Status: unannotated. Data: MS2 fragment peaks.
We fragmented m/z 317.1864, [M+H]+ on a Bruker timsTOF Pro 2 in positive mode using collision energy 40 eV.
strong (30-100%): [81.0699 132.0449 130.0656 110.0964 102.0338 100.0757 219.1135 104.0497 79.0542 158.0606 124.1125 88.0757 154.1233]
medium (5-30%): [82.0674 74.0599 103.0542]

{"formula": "C18H24N2O3", "groups": "alcohol, tertiary amine, nitrile, benzene ring", "smiles": "N#Cc1ccc(OCC(O)CN2CCOCC3(CCC3)C2)cc1"}
